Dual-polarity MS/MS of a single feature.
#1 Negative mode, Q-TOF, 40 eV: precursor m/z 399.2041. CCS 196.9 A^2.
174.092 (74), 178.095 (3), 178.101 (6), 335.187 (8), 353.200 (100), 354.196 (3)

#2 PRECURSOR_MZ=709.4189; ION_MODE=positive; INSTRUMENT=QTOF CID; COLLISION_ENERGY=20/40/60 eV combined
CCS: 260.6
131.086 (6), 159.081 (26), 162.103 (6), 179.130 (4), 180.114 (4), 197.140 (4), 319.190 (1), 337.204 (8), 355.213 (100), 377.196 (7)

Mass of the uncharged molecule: 354.2059 from 399.2041 as [M+HCOO]-, 354.2058 from 709.4189 as [2M+H]+.
Empirical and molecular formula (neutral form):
C20H26N4O2
Top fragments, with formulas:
from the [M+HCOO]- precursor, 353.200 C20H25N4O2-; 335.187 C20H23N4O-; 174.092 C11H12NO-
Annotation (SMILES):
Cc1ccc(C2CC2)c(C(=O)NCC2CC(c3nncn3C)CC2O)c1
